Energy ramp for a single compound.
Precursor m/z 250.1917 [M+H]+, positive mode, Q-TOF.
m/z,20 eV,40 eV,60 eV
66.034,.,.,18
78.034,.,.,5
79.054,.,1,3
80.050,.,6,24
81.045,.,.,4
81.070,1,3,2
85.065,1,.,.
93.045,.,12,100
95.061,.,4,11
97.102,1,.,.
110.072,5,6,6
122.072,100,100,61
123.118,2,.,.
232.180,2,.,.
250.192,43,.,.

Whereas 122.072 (C6H8N3+) is the most intense fragment under gentle conditions, 93.045 (C5H5N2+) prevails under harsh ones.
What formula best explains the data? C14H23N3O. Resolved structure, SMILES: Cc1ccnc(NCC2CCOC2C(C)(C)C)n1.
